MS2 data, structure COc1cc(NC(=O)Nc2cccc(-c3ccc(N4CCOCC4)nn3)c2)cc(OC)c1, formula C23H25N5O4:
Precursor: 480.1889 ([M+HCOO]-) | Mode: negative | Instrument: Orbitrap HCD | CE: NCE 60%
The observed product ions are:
44.998 25
137.047 646
152.071 999
255.124 852
